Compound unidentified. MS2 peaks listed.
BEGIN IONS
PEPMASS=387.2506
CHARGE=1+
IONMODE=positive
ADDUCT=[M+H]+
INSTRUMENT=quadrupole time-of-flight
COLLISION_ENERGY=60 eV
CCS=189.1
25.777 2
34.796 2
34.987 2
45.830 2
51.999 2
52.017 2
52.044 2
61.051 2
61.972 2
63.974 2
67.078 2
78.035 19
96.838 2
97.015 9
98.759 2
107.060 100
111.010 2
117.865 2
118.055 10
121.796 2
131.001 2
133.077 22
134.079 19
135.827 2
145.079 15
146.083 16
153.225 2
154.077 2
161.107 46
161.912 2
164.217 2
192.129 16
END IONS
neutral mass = 386.2430
fragments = 161.107 C10H13N2+, 146.083 C9H10N2+, 133.077 C8H9N2+, 107.060 C6H7N2+, 78.035 C5H4N+
formula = C20H30N6O2
rdbe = 9
groups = amide; tertiary amine; aniline nitrogen; urea; pyridine; piperidine
smiles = CN(C)CC(=O)N1CCC2C(C1)NC(=O)N2C1CCN(c2ccccn2)CC1
